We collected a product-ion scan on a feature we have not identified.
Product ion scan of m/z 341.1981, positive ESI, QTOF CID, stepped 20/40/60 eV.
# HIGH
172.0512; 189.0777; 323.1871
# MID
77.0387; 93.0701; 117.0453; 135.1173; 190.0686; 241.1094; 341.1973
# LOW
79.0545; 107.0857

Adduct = [M+H]+
Neutral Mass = 340.1899
Precursor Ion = C19H25N4O2+
Fragments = 323.1871 C19H23N4O+; 241.1094 C13H13N4O+; 189.0777 C9H9N4O+; 172.0512 C9H6N3O+; 135.1173 C10H15+
Neutral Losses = H2O (water) to 323.1871
Diagnostic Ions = 77.0387 = phenyl
Formula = C19H24N4O2
Rdbe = 10
Groups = amide; alcohol; benzene ring; pyrrolidine
Smiles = O=C(c1ncn(-c2ccccc2)n1)N1CCCC1C1CCCCC1O
